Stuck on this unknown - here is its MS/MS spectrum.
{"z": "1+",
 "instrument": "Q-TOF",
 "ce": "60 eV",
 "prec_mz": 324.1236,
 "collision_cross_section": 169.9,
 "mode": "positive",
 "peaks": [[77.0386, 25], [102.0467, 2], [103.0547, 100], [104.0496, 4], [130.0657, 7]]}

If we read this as [M+H]+, the neutral should be 324.1236 - 1.0073 = 323.1163 Da.
Formula: C19H17NO4, +1.8 ppm, RDBE 12 (one of 51 candidates at 10 ppm).
Peak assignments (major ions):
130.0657 C9H8N+, loss of C10H10O4
103.0547 C8H7+, loss of C11H11NO4
77.0386 C6H5+, loss of C13H13NO4; phenyl
Matched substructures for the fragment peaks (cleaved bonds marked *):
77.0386 *c1ccccc1
In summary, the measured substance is COC(=O)Cc1ccc(OCc2coc(-c3ccccc3)n2)cc1, of composition C19H17NO4.
